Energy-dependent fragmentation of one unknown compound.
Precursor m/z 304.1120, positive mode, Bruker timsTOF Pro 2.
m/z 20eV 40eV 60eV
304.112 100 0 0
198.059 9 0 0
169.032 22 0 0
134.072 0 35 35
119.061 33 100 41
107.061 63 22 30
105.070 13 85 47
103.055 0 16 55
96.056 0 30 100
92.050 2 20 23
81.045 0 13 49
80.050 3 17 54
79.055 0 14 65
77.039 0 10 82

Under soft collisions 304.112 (C15H18N3O2S+) leads; under hard collisions 96.056 (C4H6N3+) leads.
- The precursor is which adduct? [M+H]+
- Which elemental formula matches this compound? C15H17N3O2S
- Structure, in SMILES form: C#CCn1cc(CNS(=O)(=O)c2ccccc2CC)cn1
